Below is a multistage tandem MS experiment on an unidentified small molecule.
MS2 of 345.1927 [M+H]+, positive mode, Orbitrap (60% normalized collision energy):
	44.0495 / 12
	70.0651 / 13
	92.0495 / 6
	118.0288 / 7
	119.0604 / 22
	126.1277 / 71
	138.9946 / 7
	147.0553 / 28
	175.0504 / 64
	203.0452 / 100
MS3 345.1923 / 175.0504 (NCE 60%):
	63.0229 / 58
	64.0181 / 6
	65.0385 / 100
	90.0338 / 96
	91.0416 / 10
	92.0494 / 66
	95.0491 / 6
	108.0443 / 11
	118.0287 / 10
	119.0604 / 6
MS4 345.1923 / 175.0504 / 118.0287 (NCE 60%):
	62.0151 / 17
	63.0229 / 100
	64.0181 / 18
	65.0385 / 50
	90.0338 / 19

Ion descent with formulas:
C18H25N4O3+, minus C9H18N2O gives C9H7N2O2+, minus C2H3NO gives C7H4NO+
Formula: C18H24N4O3
Smiles: CN1CCC(CCNC(=O)c2ccc3c(c2)NC(=O)CNC3=O)CC1
